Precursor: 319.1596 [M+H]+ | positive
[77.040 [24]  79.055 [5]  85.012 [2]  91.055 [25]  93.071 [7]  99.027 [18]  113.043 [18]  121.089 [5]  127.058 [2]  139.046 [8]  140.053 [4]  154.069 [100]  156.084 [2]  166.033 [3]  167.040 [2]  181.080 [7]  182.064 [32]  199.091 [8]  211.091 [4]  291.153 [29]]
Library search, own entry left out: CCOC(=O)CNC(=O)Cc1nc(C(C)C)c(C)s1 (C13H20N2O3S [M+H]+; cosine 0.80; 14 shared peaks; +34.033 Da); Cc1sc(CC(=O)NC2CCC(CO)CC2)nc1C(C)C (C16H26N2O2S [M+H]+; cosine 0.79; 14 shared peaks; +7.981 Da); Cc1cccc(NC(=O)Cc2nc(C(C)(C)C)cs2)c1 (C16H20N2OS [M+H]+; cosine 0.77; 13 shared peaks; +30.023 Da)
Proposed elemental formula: C16H22N4OS
Compound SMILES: C#CCCC1(CCNC(=O)Cc2nc(C(C)C)c(C)s2)N=N1
Instrument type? Bruker timsTOF Pro 2
Collision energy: 20/40/60 eV combined
Collision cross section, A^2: 178.0
